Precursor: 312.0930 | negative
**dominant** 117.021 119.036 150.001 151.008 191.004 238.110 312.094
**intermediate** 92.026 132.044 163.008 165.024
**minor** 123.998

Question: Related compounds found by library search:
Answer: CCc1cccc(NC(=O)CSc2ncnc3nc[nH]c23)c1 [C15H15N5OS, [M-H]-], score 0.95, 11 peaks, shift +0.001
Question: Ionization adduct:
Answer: [M-H]-
Question: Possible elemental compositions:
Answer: C15H15N5OS (+1.7 ppm), C11H20FNO6S (+2.4 ppm), C14H19NO5S (+6.0 ppm); 47 CHNOPSFCl formulas within 10 ppm
Question: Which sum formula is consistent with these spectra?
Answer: C15H15N5OS
Question: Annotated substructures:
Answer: amide, thioether, benzene ring, imidazole, pyrimidine
Question: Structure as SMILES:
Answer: Cc1cc(C)cc(NC(=O)CSc2ncnc3nc[nH]c23)c1
Question: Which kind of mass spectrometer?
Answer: Bruker timsTOF Pro 2
Question: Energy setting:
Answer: 20/40/60 eV combined
Question: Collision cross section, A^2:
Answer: 175.1
